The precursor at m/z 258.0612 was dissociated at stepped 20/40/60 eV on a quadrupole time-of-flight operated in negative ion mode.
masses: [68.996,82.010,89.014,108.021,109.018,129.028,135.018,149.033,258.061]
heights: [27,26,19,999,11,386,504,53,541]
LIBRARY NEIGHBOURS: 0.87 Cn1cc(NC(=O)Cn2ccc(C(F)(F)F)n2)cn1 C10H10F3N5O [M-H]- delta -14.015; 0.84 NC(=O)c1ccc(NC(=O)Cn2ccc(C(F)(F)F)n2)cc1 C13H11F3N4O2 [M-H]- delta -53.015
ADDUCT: [M-H]-
FORMULA: C9H8F3N5O
FRAGMENTS: 149.033 C5H4F3N2-, 135.018 C4H2F3N2-, 108.021 C4H2N3O-
RDBE: 7
GROUPS: amide; pyrazole; trifluoromethyl
SMILES: O=C(Cn1ccc(C(F)(F)F)n1)Nc1cn[nH]c1
